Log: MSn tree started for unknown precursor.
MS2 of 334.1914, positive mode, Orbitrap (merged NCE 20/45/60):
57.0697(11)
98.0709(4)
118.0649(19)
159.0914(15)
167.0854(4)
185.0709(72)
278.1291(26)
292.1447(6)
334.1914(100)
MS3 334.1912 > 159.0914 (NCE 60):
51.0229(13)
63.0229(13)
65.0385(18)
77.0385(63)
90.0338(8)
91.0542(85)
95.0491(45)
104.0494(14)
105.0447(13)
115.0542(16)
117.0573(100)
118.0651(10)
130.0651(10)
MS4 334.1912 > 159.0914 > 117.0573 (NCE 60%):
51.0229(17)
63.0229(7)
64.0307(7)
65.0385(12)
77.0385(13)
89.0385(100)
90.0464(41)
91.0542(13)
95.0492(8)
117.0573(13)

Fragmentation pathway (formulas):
C21H24N3O+ -(C11H13NO)-> C10H11N2+ -(C2H4N)-> C8H7N+
Question: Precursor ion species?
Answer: [M+H]+
Question: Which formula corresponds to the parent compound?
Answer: C21H23N3O
Question: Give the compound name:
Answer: N-(4-tert-butylphenyl)-5-methyl-1-phenylpyrazole-4-carboxamide
Question: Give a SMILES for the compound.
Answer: Cc1c(C(=O)Nc2ccc(C(C)(C)C)cc2)cnn1-c1ccccc1
